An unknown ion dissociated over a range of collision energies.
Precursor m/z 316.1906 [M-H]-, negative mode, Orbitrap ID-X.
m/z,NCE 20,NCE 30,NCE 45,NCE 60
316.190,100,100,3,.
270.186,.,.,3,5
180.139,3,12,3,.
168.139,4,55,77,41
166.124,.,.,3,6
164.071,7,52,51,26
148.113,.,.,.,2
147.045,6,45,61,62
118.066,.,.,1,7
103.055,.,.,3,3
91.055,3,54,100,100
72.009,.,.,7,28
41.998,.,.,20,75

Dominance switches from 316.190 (C19H26NO3-) to 91.055 (C7H7-) across the collision energy range.
1. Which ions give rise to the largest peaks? 180.139 C11H18NO-, 168.139 C10H18NO-, 164.071 C9H10NO2-, 147.045 C9H7O2-, 91.055 C7H7-, 72.009 C2H2NO2-, 41.998 CNO-
2. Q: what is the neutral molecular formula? C19H27NO3
3. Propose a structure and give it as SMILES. CC(C)C1CCC(C(=O)NC(Cc2ccccc2)C(=O)O)CC1
4. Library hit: nateglinide
